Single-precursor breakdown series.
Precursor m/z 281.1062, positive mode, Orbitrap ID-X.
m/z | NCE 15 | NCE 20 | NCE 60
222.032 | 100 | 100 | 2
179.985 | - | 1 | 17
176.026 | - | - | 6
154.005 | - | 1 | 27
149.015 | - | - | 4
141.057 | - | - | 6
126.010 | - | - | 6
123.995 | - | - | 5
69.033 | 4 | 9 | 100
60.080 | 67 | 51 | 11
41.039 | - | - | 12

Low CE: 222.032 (C11H9ClNO2+) most intense. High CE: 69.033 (C4H5O+) most intense.
Adduct: [M+H]+
Formula: C14H17ClN2O2
Smiles: N(C(=O)C1CC1)c1cc(Cl)ccc1C(=O)NC(C)C
